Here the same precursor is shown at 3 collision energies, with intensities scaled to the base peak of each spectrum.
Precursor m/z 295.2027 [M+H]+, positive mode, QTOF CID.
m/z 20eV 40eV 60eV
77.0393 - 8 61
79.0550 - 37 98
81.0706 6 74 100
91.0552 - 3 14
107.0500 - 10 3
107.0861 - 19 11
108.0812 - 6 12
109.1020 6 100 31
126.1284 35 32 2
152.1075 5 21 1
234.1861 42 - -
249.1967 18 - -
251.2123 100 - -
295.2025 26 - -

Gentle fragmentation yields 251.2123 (C15H27N2O+) as the main ion, while stronger fragmentation makes 81.0706 (C6H9+) the main ion.
1. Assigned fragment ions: 251.2123 C15H27N2O+; 249.1967 C15H25N2O+; 234.1861 C15H24NO+; 152.1075 C9H14NO+; 126.1284 C8H16N+; 109.1020 C8H13+; 108.0812 C7H10N+; 107.0861 C8H11+
2. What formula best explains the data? C16H26N2O3
3. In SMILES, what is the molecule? NCC1CCC(CNC(=O)C2(C(=O)O)CC=CCC2)CC1
